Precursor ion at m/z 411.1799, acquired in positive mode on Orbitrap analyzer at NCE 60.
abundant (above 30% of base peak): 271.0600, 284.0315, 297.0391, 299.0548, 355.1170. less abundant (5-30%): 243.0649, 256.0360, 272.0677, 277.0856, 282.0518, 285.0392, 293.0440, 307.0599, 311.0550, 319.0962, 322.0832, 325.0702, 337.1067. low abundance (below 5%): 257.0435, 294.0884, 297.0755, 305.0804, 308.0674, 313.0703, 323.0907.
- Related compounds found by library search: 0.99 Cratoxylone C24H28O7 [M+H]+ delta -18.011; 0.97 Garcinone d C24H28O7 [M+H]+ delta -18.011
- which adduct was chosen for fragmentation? [M+H]+
- Neutral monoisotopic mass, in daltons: 410.1729
- Formula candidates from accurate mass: C24H26O6 (-0.8 ppm), C16H31Cl2F3N2O2 (+2.8 ppm), C17H23FN6O5 (+3.0 ppm); 66 CHNOPSFCl formulas within 5 ppm
- Proposed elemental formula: C24H26O6
- What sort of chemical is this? Organoheterocyclic compounds > Benzopyrans
- Classify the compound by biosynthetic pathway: Shikimates and Phenylpropanoids > Xanthones > Plant xanthones
- Predicted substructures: phenol, methoxy, benzene ring, prenyl
- Canonical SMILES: COc1c(O)cc2oc3cc(O)c4c(c3c(=O)c2c1CC=C(C)C)OC(C)(C)CC4
- Chemical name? 1-Isomangostin
